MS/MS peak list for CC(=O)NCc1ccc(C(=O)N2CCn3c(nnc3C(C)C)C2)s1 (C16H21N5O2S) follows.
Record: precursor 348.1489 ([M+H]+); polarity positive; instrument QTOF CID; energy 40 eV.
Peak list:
Product m/z: 348.148,289.111,277.112,261.117,184.024,182.028,165.114,154.033,140.017,125.006,124.087,114.018,112.022,110.990,99.007,97.011,78.034
Int.: 9,7,6,4,6,100,28,6,5,2,2,3,66,6,5,100,5
assignment: C16H22N5O2S+,C14H17N4OS+,C13H17N4OS+,C13H17N4S+,-,C8H8NO2S+,C8H13N4+,C7H8NOS+,C6H6NOS+,C6H5OS+,C6H10N3+,-,C5H6NS+,C5H3OS+,-,C5H5S+,-
CCS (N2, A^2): 174.5
